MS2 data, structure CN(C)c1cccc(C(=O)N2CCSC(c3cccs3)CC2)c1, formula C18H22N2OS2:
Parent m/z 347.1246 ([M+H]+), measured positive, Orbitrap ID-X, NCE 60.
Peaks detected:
# m/z	rel. int. [%]	Annotation
120.0803	100	C8H10N+
123.0258	71	C7H7S+
148.0752	69	C9H10NO+
79.0538	19	C6H7+
138.0910	18
42.0336	10	C2H4N+
44.9791	7	CHS+
134.0960	6	C9H12N+
